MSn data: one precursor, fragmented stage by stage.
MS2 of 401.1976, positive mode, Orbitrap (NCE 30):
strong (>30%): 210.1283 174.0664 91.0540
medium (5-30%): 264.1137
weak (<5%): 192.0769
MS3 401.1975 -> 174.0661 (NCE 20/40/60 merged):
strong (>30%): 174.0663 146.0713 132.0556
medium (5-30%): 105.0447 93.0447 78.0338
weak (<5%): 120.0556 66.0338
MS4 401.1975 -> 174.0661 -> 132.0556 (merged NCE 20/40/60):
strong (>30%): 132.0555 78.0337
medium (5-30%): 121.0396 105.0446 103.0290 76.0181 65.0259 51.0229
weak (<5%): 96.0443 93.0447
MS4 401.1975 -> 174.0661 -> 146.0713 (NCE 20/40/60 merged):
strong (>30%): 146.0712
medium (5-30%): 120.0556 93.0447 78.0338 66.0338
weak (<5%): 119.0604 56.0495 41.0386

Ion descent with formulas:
C24H25N4O2+ -(C15H17NO)-> C9H8N3O+ -(C2H2O)-> C7H6N3+
C24H25N4O2+ -(C15H17NO)-> C9H8N3O+ -(CO)-> C8H8N3+
- What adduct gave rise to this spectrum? [M+H]+
- Which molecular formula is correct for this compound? C24H24N4O2
- Structure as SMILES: O=C(CCc1nc2ncccc2[nH]1)N(Cc1ccccc1)CC(O)c1ccccc1
